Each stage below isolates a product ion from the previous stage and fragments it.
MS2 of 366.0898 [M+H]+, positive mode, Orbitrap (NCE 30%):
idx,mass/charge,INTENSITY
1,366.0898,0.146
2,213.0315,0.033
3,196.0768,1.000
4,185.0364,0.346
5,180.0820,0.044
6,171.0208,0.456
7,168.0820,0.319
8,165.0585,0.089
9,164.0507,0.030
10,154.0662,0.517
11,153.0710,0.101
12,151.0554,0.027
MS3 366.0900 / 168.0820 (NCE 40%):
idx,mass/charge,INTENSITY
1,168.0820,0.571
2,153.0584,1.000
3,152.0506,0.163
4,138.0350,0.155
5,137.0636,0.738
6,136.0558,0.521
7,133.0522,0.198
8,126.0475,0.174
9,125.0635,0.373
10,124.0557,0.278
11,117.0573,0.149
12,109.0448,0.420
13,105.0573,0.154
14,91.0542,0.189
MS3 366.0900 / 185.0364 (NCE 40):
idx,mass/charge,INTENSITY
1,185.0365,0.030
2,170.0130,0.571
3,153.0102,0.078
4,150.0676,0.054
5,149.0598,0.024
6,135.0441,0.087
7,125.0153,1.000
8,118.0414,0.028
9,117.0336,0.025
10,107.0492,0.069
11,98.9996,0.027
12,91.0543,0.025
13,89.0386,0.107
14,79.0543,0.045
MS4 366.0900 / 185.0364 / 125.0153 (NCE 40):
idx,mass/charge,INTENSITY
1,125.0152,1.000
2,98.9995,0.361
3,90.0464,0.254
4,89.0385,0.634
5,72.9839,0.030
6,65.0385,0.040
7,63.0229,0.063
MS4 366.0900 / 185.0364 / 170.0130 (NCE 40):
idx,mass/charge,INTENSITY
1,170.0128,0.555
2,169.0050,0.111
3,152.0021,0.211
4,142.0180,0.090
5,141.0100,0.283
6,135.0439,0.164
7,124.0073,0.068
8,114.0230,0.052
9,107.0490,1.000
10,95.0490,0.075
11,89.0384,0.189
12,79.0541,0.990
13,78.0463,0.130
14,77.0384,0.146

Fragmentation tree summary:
C18H18ClFNO4+, minus C9H7ClO3 gives C9H11FNO+
C18H18ClFNO4+, minus C9H8FNO2 gives C9H10ClO2+, minus C2H4O2 gives C7H6Cl+
C18H18ClFNO4+, minus C9H8FNO2 gives C9H10ClO2+, minus CH3 gives C8H7ClO2+
Question: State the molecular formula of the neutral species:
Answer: C18H17ClFNO4
Question: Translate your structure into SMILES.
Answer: COc1ccc(N2Cc3cc(Cl)cc(OC)c3OC(C)C2=O)cc1F
